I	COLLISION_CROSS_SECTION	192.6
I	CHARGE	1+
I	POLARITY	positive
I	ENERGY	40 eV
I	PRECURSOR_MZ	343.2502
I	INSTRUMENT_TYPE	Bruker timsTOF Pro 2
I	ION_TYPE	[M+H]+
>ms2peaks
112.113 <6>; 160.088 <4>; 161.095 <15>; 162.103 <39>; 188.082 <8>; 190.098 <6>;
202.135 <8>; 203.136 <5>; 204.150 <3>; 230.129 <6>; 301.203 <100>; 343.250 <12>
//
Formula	C20H30N4O
Smiles	CC(C)c1cc(C(=O)N2CCCC2C(C)C)c2cnn(C(C)C)c2n1
Name	1-[1,6-bis(propan-2-yl)-1H-pyrazolo[3,4-b]pyridine-4-carbonyl]-2-(propan-2-yl)pyrrolidine
